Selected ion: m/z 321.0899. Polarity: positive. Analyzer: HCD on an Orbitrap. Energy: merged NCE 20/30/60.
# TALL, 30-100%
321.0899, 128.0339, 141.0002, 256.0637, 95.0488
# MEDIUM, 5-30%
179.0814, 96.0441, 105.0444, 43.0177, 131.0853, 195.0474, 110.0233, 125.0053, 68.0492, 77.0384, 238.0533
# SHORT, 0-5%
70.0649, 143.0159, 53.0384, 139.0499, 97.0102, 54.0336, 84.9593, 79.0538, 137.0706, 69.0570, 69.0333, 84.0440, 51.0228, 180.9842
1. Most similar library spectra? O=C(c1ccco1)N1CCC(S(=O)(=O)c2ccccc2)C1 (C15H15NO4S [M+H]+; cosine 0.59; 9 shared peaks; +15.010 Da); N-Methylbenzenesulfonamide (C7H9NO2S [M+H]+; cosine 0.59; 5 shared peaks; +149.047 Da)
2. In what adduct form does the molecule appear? [M+H]+
3. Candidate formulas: C12H20ClF3O2S (+0.5 ppm), C11H20F3O3PS (+1.1 ppm), C15H16N2O4S (-1.4 ppm), C13H10F2N6O2 (-2.2 ppm), C14H19F2O2PS (+4.6 ppm); 40 CHNOPSFCl formulas within 5 ppm
4. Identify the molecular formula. C15H16N2O4S
5. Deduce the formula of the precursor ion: C15H17N2O4S+
6. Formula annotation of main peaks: 195.0474 C10H11O2S+, 179.0814 C9H11N2O2+, 141.0002 C6H5O2S+, 125.0053 C6H5OS+, 110.0233 C5H4NO2+, 105.0444 C6H5N2+, 96.0441 C5H6NO+, 68.0492 C4H6N+
7. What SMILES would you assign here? N1(C(=O)c2cc(C)on2)CCC(S(=O)(=O)c2ccccc2)C1
